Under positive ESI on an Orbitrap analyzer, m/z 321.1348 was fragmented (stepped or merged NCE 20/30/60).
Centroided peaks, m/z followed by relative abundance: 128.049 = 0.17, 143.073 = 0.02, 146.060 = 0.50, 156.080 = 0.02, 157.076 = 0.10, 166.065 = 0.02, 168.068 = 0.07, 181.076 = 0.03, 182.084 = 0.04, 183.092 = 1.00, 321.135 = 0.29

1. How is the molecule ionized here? [M+H]+
2. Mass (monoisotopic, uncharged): 320.1273
3. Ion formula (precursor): C18H17N4O2+
4. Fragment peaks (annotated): 183.092 C12H11N2+; 168.068 C11H8N2+; 157.076 C10H9N2+; 146.060 C9H8NO+; 128.049 C9H6N+
5. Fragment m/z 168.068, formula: C11H8N2+
6. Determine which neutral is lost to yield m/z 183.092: C6H6N2O2
7. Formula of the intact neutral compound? C18H16N4O2
8. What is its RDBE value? 13
9. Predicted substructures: amide, aniline nitrogen, benzene ring, pyridine
10. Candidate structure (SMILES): NC(=O)c1cc(OC2CN(c3ccc4ccccc4n3)C2)ccn1
11. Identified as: 4-{[1-(quinolin-2-yl)azetidin-3-yl]oxy}pyridine-2-carboxamide
